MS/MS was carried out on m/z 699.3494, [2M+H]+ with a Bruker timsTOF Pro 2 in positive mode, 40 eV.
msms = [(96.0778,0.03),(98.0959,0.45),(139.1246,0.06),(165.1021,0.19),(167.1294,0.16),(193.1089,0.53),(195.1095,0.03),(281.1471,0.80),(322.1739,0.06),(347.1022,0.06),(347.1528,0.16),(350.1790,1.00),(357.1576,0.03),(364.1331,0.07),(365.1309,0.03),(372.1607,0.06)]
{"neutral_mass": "349.1714", "precursor_ion": "C34H43F4N10O2+", "fragments": "350.1790 C17H22F2N5O+; 193.1089 C9H13N4O+; 98.0959 C6H12N+", "formula": "C17H21F2N5O", "rdbe": "9", "groups": "urea; benzene ring; piperidine; aryl fluoride", "smiles": "O=C(NCCc1ccc(F)c(F)c1)N1CCC(Cn2ccnn2)CC1"}
